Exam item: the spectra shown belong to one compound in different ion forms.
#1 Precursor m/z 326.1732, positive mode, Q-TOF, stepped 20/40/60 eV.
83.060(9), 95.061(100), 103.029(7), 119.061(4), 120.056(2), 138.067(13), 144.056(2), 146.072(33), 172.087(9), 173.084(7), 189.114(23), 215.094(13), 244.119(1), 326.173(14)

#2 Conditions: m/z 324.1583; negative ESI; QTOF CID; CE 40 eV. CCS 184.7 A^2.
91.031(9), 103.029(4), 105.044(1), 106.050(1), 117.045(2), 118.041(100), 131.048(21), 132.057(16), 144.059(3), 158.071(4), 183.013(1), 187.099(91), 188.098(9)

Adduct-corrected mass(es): 325.1659 from 326.1732 as [M+H]+, 325.1656 from 324.1583 as [M-H]-.
- Give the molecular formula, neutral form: C16H19N7O
- Which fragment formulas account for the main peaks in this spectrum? from the [M+H]+ precursor, 215.094 C11H11N4O+; 189.114 C10H13N4+; 146.072 C8H8N3+; 138.067 C6H8N3O+; 95.061 C5H7N2+
- Candidate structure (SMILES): Cn1nccc1CNC(=O)N1CCN(c2ccc(C#N)cn2)CC1
